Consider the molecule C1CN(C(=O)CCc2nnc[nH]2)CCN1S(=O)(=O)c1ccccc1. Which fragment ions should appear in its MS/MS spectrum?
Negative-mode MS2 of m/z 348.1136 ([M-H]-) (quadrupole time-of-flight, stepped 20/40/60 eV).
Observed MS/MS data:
92.050[3%]|94.041[18%]|
95.026[3%]|122.036[36%]|
141.001[23%]|156.013[23%]|
165.078[11%]|225.070[100%]|
348.112[89%]
CCS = 185.6
